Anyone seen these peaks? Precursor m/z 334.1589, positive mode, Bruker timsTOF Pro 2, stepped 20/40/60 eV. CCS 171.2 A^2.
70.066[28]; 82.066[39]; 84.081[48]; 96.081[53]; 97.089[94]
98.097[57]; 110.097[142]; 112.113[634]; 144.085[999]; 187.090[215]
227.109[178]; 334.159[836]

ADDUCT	[M+H]+
CANDIDATE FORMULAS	C13H26ClF2NO4 (-0.7 ppm), C17H23N3O2S (+1.6 ppm), C14H21F6NO (-3.3 ppm), C8H22F2N7O3P (+7.9 ppm), C14H25Cl2N5 (+8.8 ppm); 45 CHNOPSFCl formulas within 10 ppm
FORMULA	C17H23N3O2S
PRECURSOR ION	C17H24N3O2S+
FRAGMENTS	187.090 C8H15N2OS+; 144.085 C7H14NS+; 112.113 C7H14N+; 110.097 C7H12N+; 98.097 C6H12N+; 97.089 C6H11N+; 96.081 C6H10N+; 84.081 C5H10N+
DIAGNOSTIC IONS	84.081 = tetrahydropyridinium (piperidine type)
SMILES	c1cc(OCc2nnc(SCC3CCCN(C)C3)o2)ccc1C
